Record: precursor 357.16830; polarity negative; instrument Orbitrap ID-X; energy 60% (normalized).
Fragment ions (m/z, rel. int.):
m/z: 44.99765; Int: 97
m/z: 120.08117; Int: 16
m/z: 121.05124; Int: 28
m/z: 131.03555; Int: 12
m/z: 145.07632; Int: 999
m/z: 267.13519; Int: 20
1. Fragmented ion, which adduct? [M+HCOO]-
2. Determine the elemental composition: C16H20N6O
3. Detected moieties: alcohol; aniline nitrogen; benzene ring; pyrazole; pyrimidine
4. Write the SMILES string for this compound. n1cc2c(NCCO)nc(Nc3cc(C)cc(C)c3)nc2n1C
